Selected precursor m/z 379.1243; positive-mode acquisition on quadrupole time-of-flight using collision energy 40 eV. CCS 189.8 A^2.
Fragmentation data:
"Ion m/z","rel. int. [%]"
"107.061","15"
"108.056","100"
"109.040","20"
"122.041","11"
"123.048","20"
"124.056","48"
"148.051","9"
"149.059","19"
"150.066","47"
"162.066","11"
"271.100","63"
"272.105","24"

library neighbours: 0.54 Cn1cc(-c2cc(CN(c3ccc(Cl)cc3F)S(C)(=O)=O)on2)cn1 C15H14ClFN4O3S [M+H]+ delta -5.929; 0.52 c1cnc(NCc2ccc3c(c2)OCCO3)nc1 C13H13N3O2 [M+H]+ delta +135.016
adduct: [M+H]+
formula: C17H19FN4O3S
precursor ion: C17H20FN4O3S+
fragments: 271.100 C14H12FN4O+, 150.066 C7H8N3O+, 124.056 C7H7FN+, 122.041 C7H5FN+, 108.056 C5H6N3+
rdbe: 10
smiles: c1(F)ccccc1N(Cc1cc(-c2cnn(C)c2)no1)S(=O)(=O)C(C)C
name: N-(2-fluorophenyl)-N-{[3-(1-methyl-1H-pyrazol-4-yl)-1,2-oxazol-5-yl]methyl}propane-2-sulfonamide
